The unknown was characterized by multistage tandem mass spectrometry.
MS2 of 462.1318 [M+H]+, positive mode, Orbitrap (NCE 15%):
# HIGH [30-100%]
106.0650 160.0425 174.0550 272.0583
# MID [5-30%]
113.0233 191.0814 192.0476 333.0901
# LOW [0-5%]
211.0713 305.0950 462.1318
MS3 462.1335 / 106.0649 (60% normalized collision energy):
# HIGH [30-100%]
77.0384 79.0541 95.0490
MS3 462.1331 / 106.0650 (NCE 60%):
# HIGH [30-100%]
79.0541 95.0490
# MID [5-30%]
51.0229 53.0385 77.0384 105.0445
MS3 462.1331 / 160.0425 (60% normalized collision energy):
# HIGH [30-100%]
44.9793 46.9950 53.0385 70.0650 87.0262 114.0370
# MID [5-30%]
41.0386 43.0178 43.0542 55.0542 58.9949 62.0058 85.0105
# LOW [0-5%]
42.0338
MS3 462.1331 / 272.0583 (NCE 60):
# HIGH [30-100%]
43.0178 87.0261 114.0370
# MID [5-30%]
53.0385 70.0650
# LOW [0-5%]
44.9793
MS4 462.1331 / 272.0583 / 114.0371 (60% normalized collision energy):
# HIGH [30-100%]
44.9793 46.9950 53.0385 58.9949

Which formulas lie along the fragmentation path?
C21H24N3O7S+, minus C14H16N2O7S gives C7H8N+
C21H24N3O7S+, minus C14H16N2O7S gives C7H8N+
C21H24N3O7S+, minus C15H14N2O5 gives C6H10NO2S+
C21H24N3O7S+, minus C10H10N2O2 gives C11H14NO5S+, minus C6H6O5 gives C5H8NS+
What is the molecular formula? C21H23N3O7S. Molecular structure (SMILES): Cc1oc(=O)oc1COC(=O)C1N2C(=O)C(NC(=O)C(N)c3ccccc3)C2SC1(C)C. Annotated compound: Lenampicillin.
